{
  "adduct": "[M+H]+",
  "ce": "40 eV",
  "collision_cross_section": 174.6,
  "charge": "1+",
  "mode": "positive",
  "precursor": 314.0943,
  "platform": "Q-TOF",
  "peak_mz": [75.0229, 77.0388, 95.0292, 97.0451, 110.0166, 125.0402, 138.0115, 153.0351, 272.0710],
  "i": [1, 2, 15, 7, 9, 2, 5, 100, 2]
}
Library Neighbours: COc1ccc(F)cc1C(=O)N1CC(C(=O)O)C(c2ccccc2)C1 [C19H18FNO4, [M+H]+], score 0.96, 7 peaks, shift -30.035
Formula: C16H12FN3O3
Fragments: 153.0351 C8H6FO2+; 97.0451 C6H6F+; 95.0292 C6H4F+
Diagnostic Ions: 77.0388 = phenyl
Smiles: COc1ccc(F)cc1C(=O)Nc1cccc(-c2nnco2)c1
